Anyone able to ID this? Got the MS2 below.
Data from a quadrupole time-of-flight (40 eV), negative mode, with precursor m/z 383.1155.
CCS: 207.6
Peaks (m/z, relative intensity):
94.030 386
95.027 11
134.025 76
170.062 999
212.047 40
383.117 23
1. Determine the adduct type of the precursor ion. [M-H]-
2. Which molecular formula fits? C22H16N4O3
3. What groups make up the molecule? amide, benzene ring, pyridine, pyrimidine
4. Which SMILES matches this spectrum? O=C(Nc1ccc(Oc2ncccn2)cc1)c1ccc(Oc2ccncc2)cc1
